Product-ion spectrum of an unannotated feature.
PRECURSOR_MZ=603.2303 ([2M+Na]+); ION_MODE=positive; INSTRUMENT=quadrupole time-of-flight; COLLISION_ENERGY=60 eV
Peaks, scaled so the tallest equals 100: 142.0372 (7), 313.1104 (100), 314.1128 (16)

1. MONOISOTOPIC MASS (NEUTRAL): 290.1201
2. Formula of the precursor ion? C28H36N8NaO2S2+
3. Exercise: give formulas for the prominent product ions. 313.1104 C14H18N4NaOS+; 142.0372 C6H5N3Na+
4. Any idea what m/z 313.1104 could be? C14H18N4NaOS+
5. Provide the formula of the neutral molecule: C14H18N4OS
6. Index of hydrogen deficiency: 8
7. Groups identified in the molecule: amide, thioether, imidazole
8. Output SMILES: CC(C)C1CN(C(=O)c2nccn3ccnc23)CCS1
